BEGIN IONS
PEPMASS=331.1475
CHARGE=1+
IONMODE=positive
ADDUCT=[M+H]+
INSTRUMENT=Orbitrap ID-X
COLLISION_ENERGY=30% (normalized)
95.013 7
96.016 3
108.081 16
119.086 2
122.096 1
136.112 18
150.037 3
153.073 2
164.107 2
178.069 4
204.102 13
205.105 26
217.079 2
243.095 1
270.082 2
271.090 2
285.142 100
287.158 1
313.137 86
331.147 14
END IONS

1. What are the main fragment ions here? 313.137 C18H21N2OS+; 285.142 C17H21N2S+; 178.069 C10H12NS+; 108.081 C7H10N+; 95.013 C5H3O2+
2. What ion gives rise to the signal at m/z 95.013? C5H3O2+
3. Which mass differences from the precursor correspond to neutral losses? H2O (water) to 313.137, CH2O2 (formic acid (or H2O + CO)) to 285.142
4. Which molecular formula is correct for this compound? C18H22N2O2S
5. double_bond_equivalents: 9
6. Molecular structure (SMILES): c1sc(Nc2ccc(C)cc2)nc1C1(C)CC(CCC)C(=O)O1
